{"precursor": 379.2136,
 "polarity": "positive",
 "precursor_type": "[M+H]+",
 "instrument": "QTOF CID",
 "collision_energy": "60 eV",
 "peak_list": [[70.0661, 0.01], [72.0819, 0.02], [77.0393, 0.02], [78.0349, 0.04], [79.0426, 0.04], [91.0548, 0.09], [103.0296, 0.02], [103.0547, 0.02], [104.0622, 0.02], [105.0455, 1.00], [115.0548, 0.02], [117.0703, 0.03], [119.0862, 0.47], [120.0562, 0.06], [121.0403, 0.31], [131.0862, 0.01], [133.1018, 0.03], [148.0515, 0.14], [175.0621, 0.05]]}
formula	C22H26N4O2
name	3-(2,4-dimethylphenyl)-N-{2-methyl-1-[3-(pyridin-4-yl)-1,2,4-oxadiazol-5-yl]propyl}propanamide
smiles	Cc1ccc(CCC(=O)NC(c2nc(-c3ccncc3)no2)C(C)C)c(C)c1
